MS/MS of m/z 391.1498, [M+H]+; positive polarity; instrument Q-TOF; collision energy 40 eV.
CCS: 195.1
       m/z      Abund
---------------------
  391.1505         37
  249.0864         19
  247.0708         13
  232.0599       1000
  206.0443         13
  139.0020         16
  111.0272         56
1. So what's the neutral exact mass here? 390.1413
2. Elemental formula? C20H23FN2O3S
3. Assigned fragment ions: 232.0599 C13H11FNS+
4. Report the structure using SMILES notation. CC(C)(CC(=O)O)CC(=O)NC1CCCc2nc(-c3ccc(F)cc3)sc21
